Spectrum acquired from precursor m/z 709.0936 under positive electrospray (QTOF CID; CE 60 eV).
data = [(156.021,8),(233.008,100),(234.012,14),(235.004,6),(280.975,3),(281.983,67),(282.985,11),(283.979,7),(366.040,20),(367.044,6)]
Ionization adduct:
[2M+Na]+
Give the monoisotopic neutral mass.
343.0512
Formula:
C15H15F2NO2S2
Main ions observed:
366.040 C15H15F2NNaO2S2+
Structural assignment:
O=S(Cc1nc(-c2c(F)cccc2F)cs1)C1CCOCC1
